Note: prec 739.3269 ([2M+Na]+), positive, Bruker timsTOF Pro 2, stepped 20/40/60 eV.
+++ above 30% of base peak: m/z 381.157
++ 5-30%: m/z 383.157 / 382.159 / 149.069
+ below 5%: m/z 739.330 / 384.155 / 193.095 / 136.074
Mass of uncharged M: 358.1675
Which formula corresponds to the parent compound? C15H26N4O4S
Assign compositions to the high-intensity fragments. 149.069 C6H10N2NaO+
Which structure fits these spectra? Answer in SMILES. C1CN(S(=O)(=O)c2c(C)nn(CC)c2C)C(COC)(C(=O)NC)C1
What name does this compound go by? 1-[(1-ethyl-3,5-dimethyl-1H-pyrazol-4-yl)sulfonyl]-2-(methoxymethyl)-N-methylpyrrolidine-2-carboxamide
